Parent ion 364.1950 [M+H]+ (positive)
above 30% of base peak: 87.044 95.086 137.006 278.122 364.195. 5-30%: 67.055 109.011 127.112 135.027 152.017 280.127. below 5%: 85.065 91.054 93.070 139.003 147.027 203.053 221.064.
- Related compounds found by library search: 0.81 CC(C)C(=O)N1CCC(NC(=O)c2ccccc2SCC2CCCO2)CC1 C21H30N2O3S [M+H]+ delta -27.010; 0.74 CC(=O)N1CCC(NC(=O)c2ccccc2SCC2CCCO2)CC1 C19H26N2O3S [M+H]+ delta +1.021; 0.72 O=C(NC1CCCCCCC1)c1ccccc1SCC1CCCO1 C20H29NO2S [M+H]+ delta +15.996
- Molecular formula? C20H29NO3S
- Calculated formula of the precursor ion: C20H30NO3S+
- Major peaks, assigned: 278.122 C15H20NO2S+; 152.017 C7H6NOS+; 137.006 C7H5OS+; 135.027 C8H7S+; 127.112 C8H15O+; 109.011 C6H5S+; 95.086 C7H11+; 67.055 C5H7+
- Anyone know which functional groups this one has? amide, methoxy, thioether, benzene ring
- SMILES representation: COC1C(C)C(NC(=O)c2ccccc2SCC2CCCO2)C1(C)C
- Which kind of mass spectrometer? Bruker timsTOF Pro 2
- Collision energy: 20/40/60 eV combined
- CCS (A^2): 189.8
